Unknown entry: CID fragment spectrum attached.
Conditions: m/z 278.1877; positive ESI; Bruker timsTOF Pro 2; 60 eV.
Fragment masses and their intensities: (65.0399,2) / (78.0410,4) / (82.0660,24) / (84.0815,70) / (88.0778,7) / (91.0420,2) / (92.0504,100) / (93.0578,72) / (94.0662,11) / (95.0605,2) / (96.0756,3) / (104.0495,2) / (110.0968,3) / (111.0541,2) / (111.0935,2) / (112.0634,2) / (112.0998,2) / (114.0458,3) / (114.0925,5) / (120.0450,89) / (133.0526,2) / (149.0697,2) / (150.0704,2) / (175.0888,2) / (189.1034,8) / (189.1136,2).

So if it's [M+H]+, the molecule itself is 278.1877 - 1.0073 = 277.1804 Da.
9 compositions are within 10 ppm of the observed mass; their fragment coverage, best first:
C15H23N3O2 +5.0 ppm, 95%
C20H23N -9.5 ppm, 68%
C12H24FN3O3 +0.9 ppm, 54%
C8H23N9S +2.6 ppm, 48%
m/z 120.0450 unexplained by C20H23N; explained by C15H23N3O2 as C7H6NO+.
In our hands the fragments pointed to C15H23N3O2: +5.0 ppm, RDBE 6.
Main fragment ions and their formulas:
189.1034 C11H13N2O+, loss of C4H11NO
120.0450 C7H6NO+, loss of C8H18N2O
94.0662 C6H8N+, loss of C9H16N2O2
93.0578 C6H7N+, loss of C9H17N2O2
92.0504 C6H6N+, loss of C9H18N2O2
84.0815 C5H10N+, loss of C10H14N2O2
82.0660 C5H8N+, loss of C10H16N2O2
Suggested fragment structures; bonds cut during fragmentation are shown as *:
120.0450 *C(=O)Cc1cccnc1
94.0662 *Cc1cccnc1
93.0578 *Cc1cccnc1
92.0504 *Cc1cccnc1
Assigned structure CC1C(N(C)CCO)CCN1C(=O)Cc1cccnc1; molecular formula C15H23N3O2.
